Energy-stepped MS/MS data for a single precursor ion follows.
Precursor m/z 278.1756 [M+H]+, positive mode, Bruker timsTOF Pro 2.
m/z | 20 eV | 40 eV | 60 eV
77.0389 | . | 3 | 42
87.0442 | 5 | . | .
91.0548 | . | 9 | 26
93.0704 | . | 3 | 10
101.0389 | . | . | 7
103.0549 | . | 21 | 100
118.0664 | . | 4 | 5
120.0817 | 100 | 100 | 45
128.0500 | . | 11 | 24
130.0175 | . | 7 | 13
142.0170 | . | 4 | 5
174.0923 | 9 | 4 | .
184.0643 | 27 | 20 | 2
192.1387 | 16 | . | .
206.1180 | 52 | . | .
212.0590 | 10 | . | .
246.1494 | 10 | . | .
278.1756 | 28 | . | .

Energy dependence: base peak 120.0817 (C8H10N+) at low CE -> 103.0549 (C8H7+) at high CE.
Peak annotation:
246.1494 C15H20NO2+, 206.1180 C12H16NO2+, 192.1387 C12H18NO+, 128.0500 C9H6N+, 120.0817 C8H10N+, 103.0549 C8H7+, 93.0704 C7H9+, 91.0548 C7H7+
What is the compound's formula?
C16H23NO3
Output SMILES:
COCCC(=O)N1CC(c2ccccc2)OCC1(C)C
